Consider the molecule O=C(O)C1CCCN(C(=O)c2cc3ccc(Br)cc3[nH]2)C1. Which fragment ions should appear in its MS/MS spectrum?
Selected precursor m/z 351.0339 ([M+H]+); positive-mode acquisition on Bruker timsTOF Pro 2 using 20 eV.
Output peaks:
peak_mz	rel. int.	ion
84.081	91	C5H10N+
112.076	289	C6H10NO+
128.071	82	C6H10NO2+
130.086	999	C6H12NO2+
156.066	243	C7H10NO3+
221.955	787	C9H5BrNO+
305.026	63	C14H14BrN2O+
333.023	326	C15H14BrN2O2+
351.034	899	C15H16BrN2O3+
